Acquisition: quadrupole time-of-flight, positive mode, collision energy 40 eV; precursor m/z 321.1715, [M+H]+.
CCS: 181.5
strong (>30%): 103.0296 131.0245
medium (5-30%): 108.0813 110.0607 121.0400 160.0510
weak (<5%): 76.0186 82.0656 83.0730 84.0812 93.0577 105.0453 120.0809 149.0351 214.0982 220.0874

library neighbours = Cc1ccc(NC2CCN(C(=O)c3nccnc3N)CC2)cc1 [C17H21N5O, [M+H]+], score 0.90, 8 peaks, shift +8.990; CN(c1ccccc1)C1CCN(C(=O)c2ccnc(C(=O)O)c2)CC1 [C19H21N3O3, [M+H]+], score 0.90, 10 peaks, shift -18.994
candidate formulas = C19H20N4O (+1.6 ppm), C15H28O5S (-4.8 ppm), C10H23F3N4O4 (-9.1 ppm); 31 CHNOPSFCl formulas within 10 ppm
formula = C19H20N4O
fragments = 214.0982 C12H12N3O+; 160.0510 C8H6N3O+; 131.0245 C7H3N2O+; 121.0400 C6H5N2O+; 110.0607 C6H8NO+; 108.0813 C7H10N+; 103.0296 C6H3N2+; 84.0812 C5H10N+
smiles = c1cc(C)cc(NC2CCN(C(=O)c3cc(C#N)ccn3)CC2)c1
